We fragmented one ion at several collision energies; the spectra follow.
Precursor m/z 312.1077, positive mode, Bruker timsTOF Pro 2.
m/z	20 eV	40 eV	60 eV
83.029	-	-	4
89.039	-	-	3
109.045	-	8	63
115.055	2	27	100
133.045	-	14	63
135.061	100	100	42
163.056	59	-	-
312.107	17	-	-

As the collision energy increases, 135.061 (C9H8F+) gives way to 115.055 (C9H7+) as the dominant ion.
{"adduct": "[M+H]+", "fragments": "163.056 C10H8FO+; 135.061 C9H8F+; 133.045 C9H6F+; 115.055 C9H7+; 109.045 C7H6F+", "formula": "C15H18FNO3S", "smiles": "CC1C(NC(=O)C2(c3ccccc3F)CC2)CCS1(=O)=O", "name": "1-(2-fluorophenyl)-N-[(2S,3S)-2-methyl-1,1-dioxo-1lambda6-thiolan-3-yl]cyclopropane-1-carboxamide"}
